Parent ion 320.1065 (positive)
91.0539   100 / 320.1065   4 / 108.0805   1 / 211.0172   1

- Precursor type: [M+H]+
- If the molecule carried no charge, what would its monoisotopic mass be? 319.0991
- Formula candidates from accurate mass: C15H17N3O3S (+0.5 ppm), C14H19ClFNO4 (+1.8 ppm), C10H12F3N7O2 (-3.9 ppm), C12H24ClF2NS2 (-4.6 ppm), C13H22NO4PS (-4.7 ppm); 31 CHNOPSFCl formulas within 5 ppm
- Which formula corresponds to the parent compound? C15H17N3O3S
- Main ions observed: 91.0539 C7H7+
- Detected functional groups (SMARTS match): amide; imide; urea; thioether; benzene ring
- Structure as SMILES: O=C(CN1C(=O)NC2(CCSC2)C1=O)NCc1ccccc1
- Which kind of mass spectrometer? Orbitrap ID-X
- CE: NCE 20%
